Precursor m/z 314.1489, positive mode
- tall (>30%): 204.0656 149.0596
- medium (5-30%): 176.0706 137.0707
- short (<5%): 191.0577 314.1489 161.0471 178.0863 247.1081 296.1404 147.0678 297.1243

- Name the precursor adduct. [M+H]+
- What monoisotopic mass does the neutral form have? 313.1426
- Anyone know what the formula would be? C17H19N3O3
- Assign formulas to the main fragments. 204.0656 C11H10NO3+; 176.0706 C10H10NO2+; 137.0707 C7H9N2O+
- Can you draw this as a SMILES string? COc1cc2cc(C(=O)NCCn3cccc3)[nH]c2cc1OC
- Instrument: Orbitrap ID-X
- Collision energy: merged NCE 15/20/60
